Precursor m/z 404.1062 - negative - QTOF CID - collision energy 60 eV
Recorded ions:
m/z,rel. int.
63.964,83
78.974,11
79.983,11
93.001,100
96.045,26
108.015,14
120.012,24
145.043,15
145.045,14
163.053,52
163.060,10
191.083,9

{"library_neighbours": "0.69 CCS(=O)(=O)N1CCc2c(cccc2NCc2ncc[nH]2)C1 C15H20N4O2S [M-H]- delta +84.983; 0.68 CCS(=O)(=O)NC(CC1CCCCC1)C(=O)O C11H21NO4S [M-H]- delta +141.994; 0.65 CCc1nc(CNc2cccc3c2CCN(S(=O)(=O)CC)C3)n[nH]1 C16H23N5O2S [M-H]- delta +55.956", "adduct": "[M+HCOO]-", "formula": "C15H22ClN3O3S", "precursor_ion": "C16H23ClN3O5S-", "smiles": "CCS(=O)(=O)N1CCC(NC(=O)NCc2ccccc2Cl)CC1"}
